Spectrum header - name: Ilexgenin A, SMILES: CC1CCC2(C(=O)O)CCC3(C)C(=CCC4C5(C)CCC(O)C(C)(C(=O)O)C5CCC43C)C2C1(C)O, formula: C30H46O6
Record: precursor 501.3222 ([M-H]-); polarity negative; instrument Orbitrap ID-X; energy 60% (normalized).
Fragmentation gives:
71.0499(58),379.2985(64),439.3193(100)
